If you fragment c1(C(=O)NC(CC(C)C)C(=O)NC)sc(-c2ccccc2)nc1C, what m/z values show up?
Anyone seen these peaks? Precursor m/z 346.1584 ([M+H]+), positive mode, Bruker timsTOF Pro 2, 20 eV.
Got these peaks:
mz:202.033 int:10 = C11H8NOS+
mz:287.122 int:100 = C16H19N2OS+
mz:315.117 int:8 = C17H19N2O2S+
mz:346.159 int:64 = C18H24N3O2S+
CCS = 191.0
